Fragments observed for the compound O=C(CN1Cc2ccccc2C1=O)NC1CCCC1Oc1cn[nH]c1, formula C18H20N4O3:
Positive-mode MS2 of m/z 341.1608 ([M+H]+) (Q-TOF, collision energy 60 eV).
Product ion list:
146.061	100
91.055	35
119.049	8
118.065	5
128.050	5
117.058	4
118.042	3
90.047	2
